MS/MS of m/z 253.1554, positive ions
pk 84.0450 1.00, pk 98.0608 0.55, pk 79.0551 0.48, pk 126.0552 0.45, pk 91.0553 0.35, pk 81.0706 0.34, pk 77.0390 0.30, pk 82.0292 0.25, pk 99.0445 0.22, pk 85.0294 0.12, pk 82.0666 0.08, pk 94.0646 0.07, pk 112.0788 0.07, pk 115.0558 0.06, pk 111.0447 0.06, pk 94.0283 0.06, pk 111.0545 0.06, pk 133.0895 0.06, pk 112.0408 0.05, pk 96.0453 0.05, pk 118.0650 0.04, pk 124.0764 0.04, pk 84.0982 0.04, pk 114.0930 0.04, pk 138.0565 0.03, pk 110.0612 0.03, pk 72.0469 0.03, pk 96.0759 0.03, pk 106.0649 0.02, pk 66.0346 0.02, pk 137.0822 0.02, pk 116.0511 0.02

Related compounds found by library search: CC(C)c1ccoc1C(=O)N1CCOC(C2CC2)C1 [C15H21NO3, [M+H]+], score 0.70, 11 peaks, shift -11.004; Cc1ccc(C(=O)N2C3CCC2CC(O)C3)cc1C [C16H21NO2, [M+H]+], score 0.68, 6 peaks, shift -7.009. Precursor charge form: [M+H]+. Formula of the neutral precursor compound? C13H20N2O3. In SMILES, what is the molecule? O=C1CC(C(=O)N2CCOCC2C2CCC2)CN1. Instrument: Bruker timsTOF Pro 2. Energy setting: 60 eV.
